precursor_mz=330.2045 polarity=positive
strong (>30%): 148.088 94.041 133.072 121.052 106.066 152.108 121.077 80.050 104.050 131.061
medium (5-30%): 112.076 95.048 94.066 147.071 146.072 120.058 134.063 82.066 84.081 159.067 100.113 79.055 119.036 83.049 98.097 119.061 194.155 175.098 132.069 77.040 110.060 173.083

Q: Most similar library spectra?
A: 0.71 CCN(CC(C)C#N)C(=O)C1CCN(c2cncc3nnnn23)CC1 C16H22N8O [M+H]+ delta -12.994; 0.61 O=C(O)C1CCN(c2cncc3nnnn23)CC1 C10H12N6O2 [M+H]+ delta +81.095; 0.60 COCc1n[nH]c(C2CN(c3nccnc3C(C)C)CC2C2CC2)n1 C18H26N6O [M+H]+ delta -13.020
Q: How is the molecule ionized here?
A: [M+H]+
Q: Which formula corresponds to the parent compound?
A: C16H23N7O
Q: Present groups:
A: amide, piperidine
Q: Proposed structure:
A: CC1CCCCN1C(=O)C1CCN(c2cncc3nnnn23)CC1
Q: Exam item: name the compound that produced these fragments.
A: 4-(2-methylpiperidine-1-carbonyl)-1-{[1,2,3,4]tetrazolo[1,5-a]pyrazin-5-yl}piperidine
Q: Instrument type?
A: Bruker timsTOF Pro 2
Q: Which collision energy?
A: 60 eV
Q: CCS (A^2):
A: 180.5
